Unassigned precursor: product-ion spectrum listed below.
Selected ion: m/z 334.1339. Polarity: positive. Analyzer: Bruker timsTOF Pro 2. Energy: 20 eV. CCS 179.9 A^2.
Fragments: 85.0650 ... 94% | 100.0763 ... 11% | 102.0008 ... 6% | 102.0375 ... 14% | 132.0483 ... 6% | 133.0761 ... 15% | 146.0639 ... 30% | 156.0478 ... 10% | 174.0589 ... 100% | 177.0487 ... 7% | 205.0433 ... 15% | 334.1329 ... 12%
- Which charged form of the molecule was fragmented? [M+H]+
- Empirical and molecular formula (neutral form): C15H19N5O2S
- Molecular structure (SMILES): Cc1ccccc1-n1nnnc1SCC(=O)NCC1CCCO1
